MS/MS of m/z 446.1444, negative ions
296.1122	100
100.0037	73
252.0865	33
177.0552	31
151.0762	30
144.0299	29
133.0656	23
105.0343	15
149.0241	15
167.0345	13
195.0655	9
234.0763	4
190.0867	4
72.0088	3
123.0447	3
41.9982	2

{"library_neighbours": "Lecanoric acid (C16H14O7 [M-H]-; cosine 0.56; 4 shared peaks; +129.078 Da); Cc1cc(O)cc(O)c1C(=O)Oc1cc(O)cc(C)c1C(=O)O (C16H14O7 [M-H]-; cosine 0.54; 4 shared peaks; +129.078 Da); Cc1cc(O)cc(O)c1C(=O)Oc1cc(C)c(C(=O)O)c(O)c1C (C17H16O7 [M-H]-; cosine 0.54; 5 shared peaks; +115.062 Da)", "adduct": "[M-H]-", "formula": "C22H25NO9", "smiles": "Cc1cc(OC(=O)c2c(C)c(C)c(O)c(C)c2O)cc(O)c1C(=O)NC(C(=O)O)C(C)O", "instrument": "Orbitrap ID-X", "collision_energy": "NCE 15/20/30/60 merged"}
